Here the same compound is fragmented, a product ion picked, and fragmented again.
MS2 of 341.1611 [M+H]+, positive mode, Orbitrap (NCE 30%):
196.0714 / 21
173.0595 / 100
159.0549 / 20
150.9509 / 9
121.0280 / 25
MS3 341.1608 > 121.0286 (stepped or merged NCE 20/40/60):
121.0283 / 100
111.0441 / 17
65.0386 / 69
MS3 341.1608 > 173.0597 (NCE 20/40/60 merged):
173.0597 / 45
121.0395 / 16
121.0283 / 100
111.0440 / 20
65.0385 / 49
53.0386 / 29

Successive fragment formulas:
C18H21N4O3+ -(C11H16N4O)-> C7H5O2+
C18H21N4O3+ -(C7H12N4O)-> C11H9O2+
1. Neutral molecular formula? C18H20N4O3
2. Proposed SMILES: C#CCCOc1ccc(C(=O)Nc2c(C(N)=O)n[nH]c2C(C)C)cc1
